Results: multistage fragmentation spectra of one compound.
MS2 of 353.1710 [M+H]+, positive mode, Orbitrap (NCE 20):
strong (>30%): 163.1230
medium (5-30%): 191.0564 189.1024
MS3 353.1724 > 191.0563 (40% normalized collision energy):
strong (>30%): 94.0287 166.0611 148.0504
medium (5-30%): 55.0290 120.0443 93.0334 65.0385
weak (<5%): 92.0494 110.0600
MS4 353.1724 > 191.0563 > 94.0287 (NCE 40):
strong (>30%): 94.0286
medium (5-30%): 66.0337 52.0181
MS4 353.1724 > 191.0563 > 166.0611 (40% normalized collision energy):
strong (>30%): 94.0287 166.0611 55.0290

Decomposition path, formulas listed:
C18H21N6O2+ -(C10H14N2)-> C8H7N4O2+ -(C3H3N3O)-> C5H4NO+
1. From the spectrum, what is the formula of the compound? C18H20N6O2
2. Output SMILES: O=C(NCc1nc(-c2ccco2)n[nH]1)N1CCC(c2ccccn2)CC1
